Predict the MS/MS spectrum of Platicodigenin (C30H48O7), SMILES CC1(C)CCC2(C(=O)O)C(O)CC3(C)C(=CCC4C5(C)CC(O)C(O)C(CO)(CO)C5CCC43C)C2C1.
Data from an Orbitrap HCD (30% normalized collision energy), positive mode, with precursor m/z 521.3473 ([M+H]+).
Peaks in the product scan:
```
[455.3187,1.00] (C29H43O4+)
[341.1046,0.47]
[187.1490,0.46] (C14H19+)
[485.3307,0.41] (C30H45O5+)
[203.1439,0.41] (C14H19O+)
```
